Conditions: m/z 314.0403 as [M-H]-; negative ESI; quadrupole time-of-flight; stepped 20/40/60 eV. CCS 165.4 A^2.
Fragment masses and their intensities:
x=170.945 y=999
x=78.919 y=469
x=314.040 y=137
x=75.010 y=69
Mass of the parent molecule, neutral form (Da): 315.0470
Provide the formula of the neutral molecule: C13H18BrNO3
Main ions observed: 170.945 C6H4BrO-; 78.919 Br-
Enter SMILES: CCC(C)(CO)NC(=O)COc1ccc(Br)cc1
